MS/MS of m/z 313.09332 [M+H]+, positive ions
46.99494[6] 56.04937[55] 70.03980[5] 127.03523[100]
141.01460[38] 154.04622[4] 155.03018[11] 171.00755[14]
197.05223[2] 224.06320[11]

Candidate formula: C13H14F2N4OS. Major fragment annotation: 155.03018 C8H5F2O+; 141.01460 C7H3F2O+; 127.03523 C7H5F2+. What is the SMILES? CC(C(N)=S)C(O)(Cn1cncn1)c1cc(F)ccc1F. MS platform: Orbitrap ID-X. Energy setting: 60% (normalized).
